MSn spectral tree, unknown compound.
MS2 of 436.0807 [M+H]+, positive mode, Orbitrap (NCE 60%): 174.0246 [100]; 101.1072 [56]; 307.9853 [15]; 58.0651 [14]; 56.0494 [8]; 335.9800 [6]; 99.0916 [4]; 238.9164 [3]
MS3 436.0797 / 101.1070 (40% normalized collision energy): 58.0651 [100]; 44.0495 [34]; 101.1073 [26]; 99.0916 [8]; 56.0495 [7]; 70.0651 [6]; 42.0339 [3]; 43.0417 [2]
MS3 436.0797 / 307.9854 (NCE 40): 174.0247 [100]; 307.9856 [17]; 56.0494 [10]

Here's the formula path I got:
C18H23BrN5OS+, minus C13H10BrN3OS gives C5H13N2+
C18H23BrN5OS+, minus C6H12N2O gives C12H11BrN3S+
Determine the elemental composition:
C18H22BrN5OS
Structure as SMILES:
CCc1nc2sc(C(c3cccc(Br)c3)N3CCN(C)CC3)c(O)n2n1
